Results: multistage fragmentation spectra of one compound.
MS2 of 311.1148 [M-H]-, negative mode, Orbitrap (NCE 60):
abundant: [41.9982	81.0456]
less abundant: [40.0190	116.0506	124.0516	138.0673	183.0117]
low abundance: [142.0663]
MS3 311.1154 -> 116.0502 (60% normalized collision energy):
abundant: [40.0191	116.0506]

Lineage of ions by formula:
C16H15N4O3- -(C8H9N3O3)-> C8H6N-
FORMULA	C16H16N4O3
SMILES	c12ccccc1c(CC(NC(=O)c1cc(C)[nH]n1)C(=O)O)c[nH]2
